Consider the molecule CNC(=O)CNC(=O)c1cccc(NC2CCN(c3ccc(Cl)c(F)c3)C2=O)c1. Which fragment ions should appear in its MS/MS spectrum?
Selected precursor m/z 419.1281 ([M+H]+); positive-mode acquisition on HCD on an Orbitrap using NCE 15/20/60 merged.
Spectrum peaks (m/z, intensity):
104.049 43.1 <C7H6N+>
117.057 28.8
132.081 52.5 <C9H10N+>
212.028 33.9 <C10H8ClFNO+>
213.035 31.7
257.028 71.1 <C14H7ClFN2+>
349.075 100.0
388.085 80.6 <C19H16ClFN3O3+>
